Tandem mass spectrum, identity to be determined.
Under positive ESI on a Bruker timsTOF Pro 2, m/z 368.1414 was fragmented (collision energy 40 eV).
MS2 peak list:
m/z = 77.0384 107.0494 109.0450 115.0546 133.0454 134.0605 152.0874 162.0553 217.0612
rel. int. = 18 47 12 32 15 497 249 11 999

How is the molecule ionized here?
[M+H]+
PRECURSOR_FORMULA:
C20H19FN3O3+
List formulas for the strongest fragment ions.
217.0612 C11H9N2O3+; 152.0874 C9H11FN+; 115.0546 C9H7+; 107.0494 C7H7O+
Loss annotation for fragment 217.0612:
C9H10FN
Formula:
C20H18FN3O3
What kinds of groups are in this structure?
amide, phenol, methoxy, benzene ring, pyrazole, aryl fluoride
SMILES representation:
COc1ccc(-n2cc(O)c(C(=O)NC3(c4cccc(F)c4)CC3)n2)cc1
